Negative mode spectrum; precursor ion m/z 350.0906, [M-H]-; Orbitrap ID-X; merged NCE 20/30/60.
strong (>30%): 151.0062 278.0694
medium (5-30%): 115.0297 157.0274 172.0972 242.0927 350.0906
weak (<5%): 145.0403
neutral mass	351.0986
formula	C16H18ClN3O4
smiles	O=C(O)CCN(CC1CCCO1)C(=O)c1cnn2cccc(Cl)c12
